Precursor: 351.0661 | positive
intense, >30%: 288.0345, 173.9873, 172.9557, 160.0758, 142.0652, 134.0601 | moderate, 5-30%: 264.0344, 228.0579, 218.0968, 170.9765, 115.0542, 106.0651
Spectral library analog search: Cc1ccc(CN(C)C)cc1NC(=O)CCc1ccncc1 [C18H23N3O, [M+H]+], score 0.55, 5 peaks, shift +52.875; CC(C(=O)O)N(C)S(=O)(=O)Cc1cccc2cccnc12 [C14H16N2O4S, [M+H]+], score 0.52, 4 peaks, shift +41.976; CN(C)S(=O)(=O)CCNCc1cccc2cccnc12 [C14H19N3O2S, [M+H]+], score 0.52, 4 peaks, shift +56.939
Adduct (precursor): [M+H]+
State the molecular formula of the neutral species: C17H16Cl2N2O2
Exercise: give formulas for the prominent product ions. 288.0345 C16H12Cl2N+; 142.0652 C10H8N+; 134.0601 C8H8NO+
Fragment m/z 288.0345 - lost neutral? CH5NO2
What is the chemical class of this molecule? Carbonyl compounds
Write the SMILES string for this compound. CC(=O)c1ccc(C)cc1NC(C(N)=O)c1c(Cl)cccc1Cl
What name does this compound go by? loviride
Instrument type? Orbitrap ID-X
Which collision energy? NCE 60
